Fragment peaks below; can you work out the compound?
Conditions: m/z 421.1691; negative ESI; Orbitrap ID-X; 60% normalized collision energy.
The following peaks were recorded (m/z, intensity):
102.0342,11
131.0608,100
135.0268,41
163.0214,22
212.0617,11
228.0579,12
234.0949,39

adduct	[M-H]-
formula	C23H26N4O2S
smiles	Cn1c(CNC(=O)C2CCc3sc(C(=O)N4CCCC4)cc3C2)nc2ccccc21
